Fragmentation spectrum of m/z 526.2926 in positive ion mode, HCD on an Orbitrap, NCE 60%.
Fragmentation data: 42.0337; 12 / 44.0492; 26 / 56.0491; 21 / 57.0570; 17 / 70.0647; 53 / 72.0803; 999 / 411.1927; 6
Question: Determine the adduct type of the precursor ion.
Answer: [M+H]+
Question: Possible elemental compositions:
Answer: C30H35N7O2 (+0.2 ppm), C28H40N5O3P (-3.0 ppm), C19H37F2N9O6 (+3.5 ppm); 93 CHNOPSFCl formulas within 5 ppm
Question: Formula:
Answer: C30H35N7O2
Question: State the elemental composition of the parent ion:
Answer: C30H36N7O2+
Question: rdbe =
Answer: 17
Question: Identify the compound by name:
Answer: Almonertinib
Question: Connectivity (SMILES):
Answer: C=CC(=O)Nc1cc(Nc2nccc(-c3cn(C4CC4)c4ccccc34)n2)c(OC)cc1N(C)CCN(C)C
